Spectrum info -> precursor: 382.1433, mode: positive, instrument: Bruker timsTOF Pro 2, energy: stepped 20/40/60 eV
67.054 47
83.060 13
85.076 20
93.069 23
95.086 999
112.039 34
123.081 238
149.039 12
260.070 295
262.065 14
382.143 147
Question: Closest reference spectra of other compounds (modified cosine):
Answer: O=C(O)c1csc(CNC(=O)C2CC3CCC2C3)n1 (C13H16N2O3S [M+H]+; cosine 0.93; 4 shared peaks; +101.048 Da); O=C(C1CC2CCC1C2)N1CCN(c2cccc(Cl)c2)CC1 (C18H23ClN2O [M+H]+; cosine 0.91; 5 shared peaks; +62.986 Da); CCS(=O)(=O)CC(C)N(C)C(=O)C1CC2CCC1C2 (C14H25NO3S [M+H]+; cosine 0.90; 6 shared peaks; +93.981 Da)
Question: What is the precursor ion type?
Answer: [M+H]+
Question: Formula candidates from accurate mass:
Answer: C17H23N3O5S (+0.5 ppm), C17H20F5NO3 (-0.8 ppm), C19H25Cl2N3O (-3.8 ppm), C9H22ClF2N7O5 (+5.6 ppm), C19H21F2NO5 (-7.2 ppm); 111 CHNOPSFCl formulas within 10 ppm
Question: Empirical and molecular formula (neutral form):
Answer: C17H23N3O5S
Question: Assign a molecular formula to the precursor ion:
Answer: C17H24N3O5S+
Question: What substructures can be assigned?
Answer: amide, sulfonamide, piperazine, furan
Question: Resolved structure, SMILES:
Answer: NC(=O)c1ccc(S(=O)(=O)N2CCN(C(=O)C3CC4CCC3C4)CC2)o1
